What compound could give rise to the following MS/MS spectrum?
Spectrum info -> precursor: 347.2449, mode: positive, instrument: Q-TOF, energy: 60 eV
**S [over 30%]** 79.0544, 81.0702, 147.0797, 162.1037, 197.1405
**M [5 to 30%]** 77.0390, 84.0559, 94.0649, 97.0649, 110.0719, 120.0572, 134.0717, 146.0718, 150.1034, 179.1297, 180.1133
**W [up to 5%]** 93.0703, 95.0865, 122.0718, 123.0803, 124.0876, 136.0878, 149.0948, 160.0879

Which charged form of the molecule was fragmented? [M+H]+
Monoisotopic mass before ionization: 346.2369
What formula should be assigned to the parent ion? C19H31N4O2+
What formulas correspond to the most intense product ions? 197.1405 C9H17N4O+, 162.1037 C9H12N3+, 147.0797 C10H11O+, 81.0702 C6H9+, 79.0544 C6H7+
What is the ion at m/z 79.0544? C6H7+
Precursor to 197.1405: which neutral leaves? C10H14O
MolecularFormula: C19H30N4O2
How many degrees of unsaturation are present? 7
functional_groups: amide, alcohol
Structure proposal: Cn1cnnc1C1CC(O)C(CNC(=O)C(C2CCC2)C2CCC2)C1
